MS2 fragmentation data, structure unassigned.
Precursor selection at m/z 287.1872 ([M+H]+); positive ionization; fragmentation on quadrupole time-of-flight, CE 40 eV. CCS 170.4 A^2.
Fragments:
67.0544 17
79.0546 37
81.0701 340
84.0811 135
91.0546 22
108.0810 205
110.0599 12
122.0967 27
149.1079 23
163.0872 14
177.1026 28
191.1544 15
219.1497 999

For [M+H]+ the neutral molecule weighs 287.1872 - 1.0073 = 286.1799.
Mass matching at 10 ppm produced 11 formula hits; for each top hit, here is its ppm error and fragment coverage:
C16H22N4O +2.0 ppm, 100%
C13H23FN4O2 -2.0 ppm, 44%
C14H27N2O2P -3.8 ppm, 44%
C9H19FN10 +7.4 ppm, 44%
C13H26N4OS -9.8 ppm, 44%
Note: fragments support C16H22N4O best. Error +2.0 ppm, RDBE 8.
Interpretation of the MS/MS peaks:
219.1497 C13H19N2O+, loss of C3H4N2
108.0810 C7H10N+, loss of C9H13N3O
84.0811 C5H10N+, loss of C11H13N3O
81.0701 C6H9+, loss of C10H14N4O
79.0546 C6H7+, loss of C10H16N4O
Explained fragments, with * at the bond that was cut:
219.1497 *CC1CCCN1C(=O)C1(C#N)CCCCC1
108.0810 *C1(C#N)CCCCC1
84.0811 *CC1CCCN1*
81.0701 *C1(*)CCCCC1
So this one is 1-{2-[(1H-pyrazol-1-yl)methyl]pyrrolidine-1-carbonyl}cyclohexane-1-carbonitrile, C16H22N4O, with SMILES N#CC1(C(=O)N2CCCC2Cn2cccn2)CCCCC1.
